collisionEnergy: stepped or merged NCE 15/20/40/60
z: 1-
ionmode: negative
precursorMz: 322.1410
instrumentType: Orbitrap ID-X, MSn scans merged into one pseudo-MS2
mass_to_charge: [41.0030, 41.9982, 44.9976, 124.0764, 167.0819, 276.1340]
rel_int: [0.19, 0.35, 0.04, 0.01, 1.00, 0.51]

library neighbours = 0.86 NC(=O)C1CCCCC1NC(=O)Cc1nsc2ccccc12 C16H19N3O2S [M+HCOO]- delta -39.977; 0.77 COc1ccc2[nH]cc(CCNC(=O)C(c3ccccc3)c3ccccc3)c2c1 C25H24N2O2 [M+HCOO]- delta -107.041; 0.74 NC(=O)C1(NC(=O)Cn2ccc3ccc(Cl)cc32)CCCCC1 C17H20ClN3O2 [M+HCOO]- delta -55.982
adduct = [M+HCOO]-
neutral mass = 277.1426
formula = C14H19N3O3
fragments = 276.1340 C14H18N3O3-, 167.0819 C8H11N2O2-, 41.9982 CNO-, 41.0030 C2HO-
smiles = NC(=O)C1(NC(=O)c2cc(C3CC3)no2)CCCCC1
